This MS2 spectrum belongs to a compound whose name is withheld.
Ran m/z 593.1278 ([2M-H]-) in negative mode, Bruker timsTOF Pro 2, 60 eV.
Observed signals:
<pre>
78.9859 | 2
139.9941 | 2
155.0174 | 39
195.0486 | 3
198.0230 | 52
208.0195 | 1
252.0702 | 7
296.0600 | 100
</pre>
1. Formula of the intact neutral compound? C13H15NO5S
2. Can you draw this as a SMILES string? N(CC1(C(=O)O)CC1)C(=O)c1ccc(S(C)(=O)=O)cc1
